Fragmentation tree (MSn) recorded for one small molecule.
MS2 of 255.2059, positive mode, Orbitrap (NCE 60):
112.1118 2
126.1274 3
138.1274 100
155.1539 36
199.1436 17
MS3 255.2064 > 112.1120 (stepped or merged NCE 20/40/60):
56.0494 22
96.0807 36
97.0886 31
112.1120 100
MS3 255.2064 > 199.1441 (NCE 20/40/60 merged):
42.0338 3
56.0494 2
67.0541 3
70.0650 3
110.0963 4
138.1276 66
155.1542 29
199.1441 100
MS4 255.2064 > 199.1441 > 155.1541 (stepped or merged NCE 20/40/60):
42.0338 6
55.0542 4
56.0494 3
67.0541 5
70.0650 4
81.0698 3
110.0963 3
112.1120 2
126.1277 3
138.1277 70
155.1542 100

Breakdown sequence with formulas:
C14H27N2O2+ -(C7H13NO2)-> C7H14N+
C14H27N2O2+ -(C4H8)-> C10H19N2O2+ -(CO2)-> C9H19N2+
ADDUCT: [M+H]+
FORMULA: C14H26N2O2
SMILES: CC(C)(C)OC(=O)N1CCC2(CCNCC2)CC1
